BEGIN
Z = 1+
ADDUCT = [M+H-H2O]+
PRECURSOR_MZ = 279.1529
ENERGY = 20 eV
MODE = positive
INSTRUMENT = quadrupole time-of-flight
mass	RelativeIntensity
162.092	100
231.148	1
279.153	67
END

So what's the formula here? C15H24N2O2S
Which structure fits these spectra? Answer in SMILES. CSC(CO)C(C)NC(=O)c1cc(C)n(C2CC2)c1C
Identified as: 1-cyclopropyl-N-[4-hydroxy-3-(methylsulfanyl)butan-2-yl]-2,5-dimethyl-1H-pyrrole-3-carboxamide
